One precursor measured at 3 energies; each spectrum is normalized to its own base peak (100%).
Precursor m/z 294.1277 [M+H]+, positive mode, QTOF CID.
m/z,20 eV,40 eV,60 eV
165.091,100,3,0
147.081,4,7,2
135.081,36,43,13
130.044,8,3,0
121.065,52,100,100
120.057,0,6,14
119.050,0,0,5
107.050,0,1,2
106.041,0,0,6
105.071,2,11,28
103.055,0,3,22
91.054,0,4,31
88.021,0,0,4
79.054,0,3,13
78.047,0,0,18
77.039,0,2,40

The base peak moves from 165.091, C10H13O2+, at the lowest energy to 121.065, C8H9O+, at the highest.
Formula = C14H19N3O2S
Smiles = CCc1nsc(NC(CCO)c2ccc(OC)cc2)n1
